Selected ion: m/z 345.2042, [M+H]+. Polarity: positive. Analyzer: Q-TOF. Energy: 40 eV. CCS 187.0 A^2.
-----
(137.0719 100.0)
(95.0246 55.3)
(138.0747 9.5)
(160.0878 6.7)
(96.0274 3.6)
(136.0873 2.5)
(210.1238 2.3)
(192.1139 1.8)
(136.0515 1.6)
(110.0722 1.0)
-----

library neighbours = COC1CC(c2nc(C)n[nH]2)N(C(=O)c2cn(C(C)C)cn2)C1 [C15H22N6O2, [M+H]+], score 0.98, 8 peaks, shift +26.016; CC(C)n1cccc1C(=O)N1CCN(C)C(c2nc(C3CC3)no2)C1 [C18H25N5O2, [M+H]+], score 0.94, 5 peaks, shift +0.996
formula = C17H24N6O2
precursor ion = C17H25N6O2+
fragments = 160.0878 C9H10N3+, 137.0719 C7H9N2O+, 95.0246 C4H3N2O+
groups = amide; methoxy; pyrrolidine; imidazole
smiles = C1CC1c1n[nH]c(C2CC(OC)CN2C(=O)c2cn(C(C)C)cn2)n1
